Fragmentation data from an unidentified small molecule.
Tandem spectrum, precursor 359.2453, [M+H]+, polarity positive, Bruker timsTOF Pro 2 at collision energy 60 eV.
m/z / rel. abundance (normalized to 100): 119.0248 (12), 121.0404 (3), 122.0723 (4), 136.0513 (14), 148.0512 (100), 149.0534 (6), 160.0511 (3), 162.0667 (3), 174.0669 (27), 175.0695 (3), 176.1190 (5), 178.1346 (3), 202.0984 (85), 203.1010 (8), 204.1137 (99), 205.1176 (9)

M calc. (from [M+H]+): 359.2453 - 1.0073 = 358.2380 Da
Of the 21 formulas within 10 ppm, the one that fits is C20H30N4O2 (+3.2 ppm, RDBE 8).
Formulas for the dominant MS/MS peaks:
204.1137 C11H14N3O+, loss of C9H17NO
202.0984 C11H12N3O+, loss of C9H19NO
178.1346 C10H16N3+, loss of C10H15NO2
176.1190 C10H14N3+, loss of C10H17NO2
174.0669 C9H8N3O+, loss of C11H23NO
148.0512 C7H6N3O+, loss of C13H25NO
136.0513 C6H6N3O+, loss of C14H25NO
122.0723 C6H8N3+, loss of C14H23NO2
119.0248 C6H3N2O+, loss of C14H28N2O
Annotation: C1CCN(c2ccc(NC(=O)NCC3CCOC4(CCC4)C3)cn2)CC1, C20H30N4O2
